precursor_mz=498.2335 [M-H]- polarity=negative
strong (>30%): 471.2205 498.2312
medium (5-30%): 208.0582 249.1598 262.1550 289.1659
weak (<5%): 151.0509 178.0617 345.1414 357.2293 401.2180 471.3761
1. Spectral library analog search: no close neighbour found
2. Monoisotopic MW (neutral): 499.2406
3. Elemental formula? C23H32F3N5O4
4. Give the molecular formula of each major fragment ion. 471.2205 C22H30F3N4O4-; 401.2180 C19H28F3N4O2-; 289.1659 C15H21N4O2-; 262.1550 C14H20N3O2-; 249.1598 C14H21N2O2-
5. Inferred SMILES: CC(C)(C)C(NC(=O)C(F)(F)F)C(=O)N1CC2C(C1C(=O)NC(C#N)CC1CCNC1=O)C2(C)C
6. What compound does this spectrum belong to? Nirmatrelvir
7. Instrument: Orbitrap ID-X
8. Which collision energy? 20% (normalized)
